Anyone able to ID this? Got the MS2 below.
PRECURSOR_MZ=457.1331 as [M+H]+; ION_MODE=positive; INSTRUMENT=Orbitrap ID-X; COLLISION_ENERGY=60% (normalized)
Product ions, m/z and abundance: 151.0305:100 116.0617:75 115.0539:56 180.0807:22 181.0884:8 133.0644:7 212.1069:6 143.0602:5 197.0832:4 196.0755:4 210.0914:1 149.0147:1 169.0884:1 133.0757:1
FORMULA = C24H25ClN2O3S
NAME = kn-92
SMILES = COc1ccc(S(=O)(=O)Nc2ccccc2CN(C)CC=Cc2ccc(Cl)cc2)cc1
